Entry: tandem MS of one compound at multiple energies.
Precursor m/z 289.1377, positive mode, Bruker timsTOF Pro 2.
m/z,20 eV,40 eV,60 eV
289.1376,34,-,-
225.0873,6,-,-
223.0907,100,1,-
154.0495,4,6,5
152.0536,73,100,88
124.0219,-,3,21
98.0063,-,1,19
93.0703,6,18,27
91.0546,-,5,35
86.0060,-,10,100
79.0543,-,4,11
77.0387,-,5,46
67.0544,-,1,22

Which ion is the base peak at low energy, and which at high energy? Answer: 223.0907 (C11H15N2OS+) and 86.0060 (C3H4NS+), respectively.
adduct: [M+H]+
fragments: 223.0907 C11H15N2OS+; 152.0536 C8H10NS+; 124.0219 C6H6NS+; 98.0063 C4H4NS+; 93.0703 C7H9+; 91.0546 C7H7+; 86.0060 C3H4NS+; 79.0543 C6H7+
formula: C16H20N2OS
smiles: O=C(NC1(c2nccs2)CCCC1)C1CC2C=CC1C2
